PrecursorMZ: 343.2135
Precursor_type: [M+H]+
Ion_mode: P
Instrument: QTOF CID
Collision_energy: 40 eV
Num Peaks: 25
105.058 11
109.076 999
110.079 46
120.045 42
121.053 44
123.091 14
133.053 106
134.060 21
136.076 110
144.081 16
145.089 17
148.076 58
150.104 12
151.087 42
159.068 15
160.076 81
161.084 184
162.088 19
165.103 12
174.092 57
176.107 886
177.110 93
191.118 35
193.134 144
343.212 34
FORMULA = C19H26N4O2
SMILES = N(C(=O)CCc1cnn(C)c1C)C1CCN(c2ccccc2OC)C1
